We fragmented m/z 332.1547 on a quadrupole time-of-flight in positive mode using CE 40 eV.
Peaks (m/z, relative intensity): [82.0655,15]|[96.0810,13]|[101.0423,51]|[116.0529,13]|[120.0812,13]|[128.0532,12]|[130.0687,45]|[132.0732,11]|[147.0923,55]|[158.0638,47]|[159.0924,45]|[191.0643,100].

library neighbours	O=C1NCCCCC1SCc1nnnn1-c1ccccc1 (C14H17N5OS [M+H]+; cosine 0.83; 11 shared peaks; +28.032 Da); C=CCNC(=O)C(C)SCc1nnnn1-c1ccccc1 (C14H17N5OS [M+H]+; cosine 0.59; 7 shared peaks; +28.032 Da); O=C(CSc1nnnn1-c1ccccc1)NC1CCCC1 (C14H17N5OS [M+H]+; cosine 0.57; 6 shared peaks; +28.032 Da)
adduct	[M+H]+
formula	C16H21N5OS
rdbe	9
smiles	N1CCCCC(SCc2nnnn2-c2c(C)cccc2C)C1=O
